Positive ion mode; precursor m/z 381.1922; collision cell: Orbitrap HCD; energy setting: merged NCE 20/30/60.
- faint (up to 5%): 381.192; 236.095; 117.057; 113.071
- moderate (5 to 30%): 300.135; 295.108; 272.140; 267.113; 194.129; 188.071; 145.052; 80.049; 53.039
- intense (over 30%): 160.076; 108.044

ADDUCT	[M+H]+
FORMULA	C21H24N4O3
PRECURSOR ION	C21H25N4O3+
FRAGMENTS	300.135 C16H18N3O3+; 272.140 C15H18N3O2+; 194.129 C10H16N3O+; 188.071 C11H10NO2+; 160.076 C10H10NO+; 145.052 C9H7NO+; 108.044 C6H6NO+; 80.049 C5H6N+
GROUPS	amide; methoxy; benzene ring; indole; piperazine
SMILES	COc1ccc2[nH]cc(CC(=O)N3CCN(C(=O)c4cccn4C)CC3)c2c1
